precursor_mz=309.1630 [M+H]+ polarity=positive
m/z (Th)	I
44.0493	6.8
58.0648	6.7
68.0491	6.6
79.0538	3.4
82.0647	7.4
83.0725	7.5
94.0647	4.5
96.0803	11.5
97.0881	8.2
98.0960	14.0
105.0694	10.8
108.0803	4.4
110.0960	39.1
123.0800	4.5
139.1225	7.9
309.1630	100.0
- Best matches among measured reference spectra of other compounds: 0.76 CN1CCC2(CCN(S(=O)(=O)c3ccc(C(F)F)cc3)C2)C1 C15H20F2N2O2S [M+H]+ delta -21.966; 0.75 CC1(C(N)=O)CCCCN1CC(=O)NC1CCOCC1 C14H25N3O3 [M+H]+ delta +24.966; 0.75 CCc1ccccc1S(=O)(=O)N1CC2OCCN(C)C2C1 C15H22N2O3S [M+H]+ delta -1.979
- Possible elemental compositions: C16H24N2O2S (-0.4 ppm), C14H26FO4P (+1.5 ppm), C11H25ClN6S (+2.4 ppm), C9H24N8S2 (-2.6 ppm); 13 CHNOPSFCl formulas within 5 ppm
- Neutral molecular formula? C16H24N2O2S
- Major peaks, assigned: 110.0960 C7H12N+, 98.0960 C6H12N+, 96.0803 C6H10N+
- The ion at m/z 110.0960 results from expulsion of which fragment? C9H13NO2S
- Proposed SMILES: Cc1ccc(S(=O)(=O)N2CC3CCN(C)CC3C2)c(C)c1
- Instrument: Orbitrap ID-X
- Which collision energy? stepped or merged NCE 20/45/60
